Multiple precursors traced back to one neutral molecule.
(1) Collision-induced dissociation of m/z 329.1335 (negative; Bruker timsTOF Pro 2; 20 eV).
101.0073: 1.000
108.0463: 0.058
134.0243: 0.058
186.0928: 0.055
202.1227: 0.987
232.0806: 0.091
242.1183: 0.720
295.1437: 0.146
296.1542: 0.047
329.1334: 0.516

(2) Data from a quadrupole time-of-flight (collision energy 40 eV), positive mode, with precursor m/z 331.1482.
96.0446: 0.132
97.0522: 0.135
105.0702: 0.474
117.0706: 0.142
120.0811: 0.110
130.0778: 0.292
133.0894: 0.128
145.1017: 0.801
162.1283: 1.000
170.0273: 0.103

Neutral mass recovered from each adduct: 330.1408 from 329.1335 as [M-H]-, 330.1409 from 331.1482 as [M+H]+.
FORMULA	C18H22N2O2S
FRAGMENTS	from the [M-H]- precursor, 232.0806 C13H14NOS-; 202.1227 C13H16NO-; 186.0928 C12H12NO-; 108.0463 C6H6NO-
SMILES	Cc1ccc(C(NC(=O)CSCc2cc(C)no2)C2CC2)cc1
